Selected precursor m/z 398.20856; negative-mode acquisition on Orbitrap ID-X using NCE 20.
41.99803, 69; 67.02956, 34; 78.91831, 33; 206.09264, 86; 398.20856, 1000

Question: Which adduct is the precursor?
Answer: [M-H]-
Question: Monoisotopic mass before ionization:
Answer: 399.2158
Question: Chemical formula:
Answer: C22H29N3O4
Question: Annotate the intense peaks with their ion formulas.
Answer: 206.09264 C10H12N3O2-; 67.02956 C3H3N2-; 41.99803 CNO-
Question: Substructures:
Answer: amide; alcohol; methoxy; benzene ring; imidazole
Question: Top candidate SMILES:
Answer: COc1ccc(C2(C(=O)NC3CC(Cn4ccnc4)CC3O)CCOCC2)cc1
